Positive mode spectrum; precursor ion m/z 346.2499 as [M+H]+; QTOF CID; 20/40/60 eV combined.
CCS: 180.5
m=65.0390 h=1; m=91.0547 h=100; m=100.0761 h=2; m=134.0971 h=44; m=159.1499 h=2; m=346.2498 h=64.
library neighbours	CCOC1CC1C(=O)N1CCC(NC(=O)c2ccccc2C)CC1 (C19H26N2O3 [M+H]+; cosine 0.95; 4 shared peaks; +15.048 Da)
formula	C20H31N3O2
fragments	134.0971 C9H12N+, 91.0547 C7H7+
rdbe	7
groups	amide; tertiary amine; benzene ring; piperidine; morpholine
name	2-[benzyl(methyl)amino]-1-[(3R)-3-[(morpholin-4-yl)methyl]piperidin-1-yl]ethan-1-one
smiles	CN(CC(=O)N1CCCC(CN2CCOCC2)C1)Cc1ccccc1
